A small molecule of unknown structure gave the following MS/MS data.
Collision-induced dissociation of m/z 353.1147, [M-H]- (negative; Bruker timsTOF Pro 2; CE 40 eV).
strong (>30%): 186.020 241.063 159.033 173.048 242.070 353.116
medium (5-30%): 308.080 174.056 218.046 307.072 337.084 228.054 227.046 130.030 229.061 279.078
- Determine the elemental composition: C19H18N2O5
- Which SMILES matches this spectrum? COc1ccc2c(O)c(C(=O)N3CCOC(c4ccco4)C3)cnc2c1
- Molecule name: 3-[2-(furan-2-yl)morpholine-4-carbonyl]-7-methoxyquinolin-4-ol
